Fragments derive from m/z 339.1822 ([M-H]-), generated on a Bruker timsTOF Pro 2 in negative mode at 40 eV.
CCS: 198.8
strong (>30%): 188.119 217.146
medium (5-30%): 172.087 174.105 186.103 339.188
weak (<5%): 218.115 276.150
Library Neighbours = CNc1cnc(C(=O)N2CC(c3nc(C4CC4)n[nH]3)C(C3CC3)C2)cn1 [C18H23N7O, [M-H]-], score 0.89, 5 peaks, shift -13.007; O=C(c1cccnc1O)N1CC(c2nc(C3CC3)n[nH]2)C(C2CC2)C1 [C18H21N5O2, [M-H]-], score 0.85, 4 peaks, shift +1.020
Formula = C19H24N4O2
Groups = amide, pyrrolidine, furan
Smiles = Cc1coc(C)c1C(=O)N1CC(c2nc(C3CC3)n[nH]2)C(C2CC2)C1
